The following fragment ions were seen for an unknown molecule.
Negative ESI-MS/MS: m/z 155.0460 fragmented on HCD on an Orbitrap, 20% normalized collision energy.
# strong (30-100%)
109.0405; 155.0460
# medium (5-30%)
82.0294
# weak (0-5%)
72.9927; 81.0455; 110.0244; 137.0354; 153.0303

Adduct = [M-H]-
Formula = C6H8N2O3
Smiles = Cn1cc(C(O)C(=O)O)cn1
